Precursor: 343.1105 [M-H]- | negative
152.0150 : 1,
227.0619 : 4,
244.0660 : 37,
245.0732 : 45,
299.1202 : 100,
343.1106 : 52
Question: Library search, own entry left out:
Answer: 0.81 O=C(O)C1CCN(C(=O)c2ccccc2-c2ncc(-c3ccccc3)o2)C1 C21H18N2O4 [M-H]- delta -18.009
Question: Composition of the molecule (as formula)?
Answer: C18H17FN2O4
Question: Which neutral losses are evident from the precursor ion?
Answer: CO2 (carbon dioxide) to 299.1202
Question: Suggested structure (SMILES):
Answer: Cc1ncc(C(=O)O)cc1C(=O)Nc1cc(F)ccc1OCC1CC1
Question: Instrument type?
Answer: Bruker timsTOF Pro 2
Question: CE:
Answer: 20 eV
Question: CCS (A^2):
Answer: 180.9
